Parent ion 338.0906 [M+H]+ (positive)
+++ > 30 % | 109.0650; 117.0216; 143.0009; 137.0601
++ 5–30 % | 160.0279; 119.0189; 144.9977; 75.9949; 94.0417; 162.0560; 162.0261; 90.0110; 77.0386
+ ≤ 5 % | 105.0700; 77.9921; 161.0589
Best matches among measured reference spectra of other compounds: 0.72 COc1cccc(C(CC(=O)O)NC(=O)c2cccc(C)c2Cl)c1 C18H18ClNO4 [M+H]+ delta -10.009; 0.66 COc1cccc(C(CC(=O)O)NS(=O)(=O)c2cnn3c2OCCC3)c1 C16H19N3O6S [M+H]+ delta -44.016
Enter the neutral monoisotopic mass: 337.0829
Formula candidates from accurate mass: C15H16ClN3O4 (+1.2 ppm), C9H16F4N3O4P (+5.5 ppm), C12H13FN7O2P (-5.7 ppm), C18H12FN3O3 (-8.7 ppm), C11H17F5NO3P (-9.8 ppm); 84 CHNOPSFCl formulas within 10 ppm
Suggest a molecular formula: C15H16ClN3O4
Identify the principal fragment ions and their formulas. 160.0279 C5H7ClN3O+, 143.0009 C5H4ClN2O+, 137.0601 C8H9O2+, 117.0216 C4H6ClN2+, 109.0650 C7H9O+
Assigned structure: COc1cccc(C(CC(=O)O)NC(=O)c2c(Cl)cnn2C)c1
Which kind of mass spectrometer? Bruker timsTOF Pro 2
Collision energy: 40 eV
Collision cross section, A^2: 181.2
